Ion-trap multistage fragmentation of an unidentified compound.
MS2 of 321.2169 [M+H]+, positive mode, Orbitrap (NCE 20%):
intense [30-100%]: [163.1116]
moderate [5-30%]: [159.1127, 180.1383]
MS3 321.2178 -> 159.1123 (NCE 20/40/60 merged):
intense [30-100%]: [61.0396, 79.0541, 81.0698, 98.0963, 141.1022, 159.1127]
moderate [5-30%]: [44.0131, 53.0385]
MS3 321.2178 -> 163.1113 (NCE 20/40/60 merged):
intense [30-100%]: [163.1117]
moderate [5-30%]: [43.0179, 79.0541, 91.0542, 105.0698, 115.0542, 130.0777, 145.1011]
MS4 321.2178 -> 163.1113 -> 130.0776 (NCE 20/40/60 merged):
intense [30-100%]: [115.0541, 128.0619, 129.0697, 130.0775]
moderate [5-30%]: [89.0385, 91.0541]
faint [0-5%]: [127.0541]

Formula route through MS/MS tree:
C18H29N2O3+ -(C11H14O)-> C7H15N2O2+
C18H29N2O3+ -(C7H14N2O2)-> C11H15O+ -(CH5O)-> C10H10+
- Best-fit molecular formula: C18H28N2O3
- What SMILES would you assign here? Cc1cc2c(o1)CC(C)(C)CC2NC(=O)NC1CCC(O)CC1
